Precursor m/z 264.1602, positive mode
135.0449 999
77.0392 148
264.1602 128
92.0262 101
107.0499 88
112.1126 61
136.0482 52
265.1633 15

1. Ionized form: [M+H]+
2. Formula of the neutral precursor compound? C15H21NO3
3. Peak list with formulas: 135.0449 C8H7O2+; 112.1126 C7H14N+; 107.0499 C7H7O+; 92.0262 C6H4O+; 77.0392 C6H5+
4. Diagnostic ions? 135.0449 = methylenedioxybenzyl or methoxybenzoyl, 77.0392 = phenyl
5. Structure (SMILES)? COc1ccc(C(=O)N2CCCC(C)C2CO)cc1
6. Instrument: Bruker timsTOF Pro 2
7. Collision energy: stepped 20/40/60 eV
8. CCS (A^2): 158.8
